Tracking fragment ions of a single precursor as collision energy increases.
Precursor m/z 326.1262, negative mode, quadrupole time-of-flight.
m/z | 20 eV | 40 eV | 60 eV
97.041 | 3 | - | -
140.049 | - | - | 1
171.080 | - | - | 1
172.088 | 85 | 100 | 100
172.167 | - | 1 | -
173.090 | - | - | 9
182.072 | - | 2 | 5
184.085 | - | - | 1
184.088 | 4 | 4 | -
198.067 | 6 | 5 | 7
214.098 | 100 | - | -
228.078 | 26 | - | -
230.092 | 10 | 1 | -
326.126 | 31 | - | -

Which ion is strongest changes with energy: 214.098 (C12H12N3O-) at the low end, 172.088 (C10H10N3-) at the high end.
Note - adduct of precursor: [M-H]-
For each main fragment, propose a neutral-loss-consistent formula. 228.078 C12H10N3O2-, 214.098 C12H12N3O-, 172.088 C10H10N3-
Chemical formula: C16H17N5O3
Q: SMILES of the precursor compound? Cc1noc(COCC(=O)Nc2cc(-c3ccccc3C)n[nH]2)n1
